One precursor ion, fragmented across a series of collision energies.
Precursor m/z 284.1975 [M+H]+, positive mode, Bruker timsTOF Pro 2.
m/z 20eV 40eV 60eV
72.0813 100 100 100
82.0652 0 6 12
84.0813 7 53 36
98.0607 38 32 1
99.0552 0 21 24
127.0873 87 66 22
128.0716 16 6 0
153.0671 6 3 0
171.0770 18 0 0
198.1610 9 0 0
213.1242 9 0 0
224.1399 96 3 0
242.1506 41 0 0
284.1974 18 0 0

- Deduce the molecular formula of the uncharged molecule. C14H25N3O3
- Proposed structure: CC(C)OC(=O)N1CCC(NC(=O)N(C)C2CC2)CC1
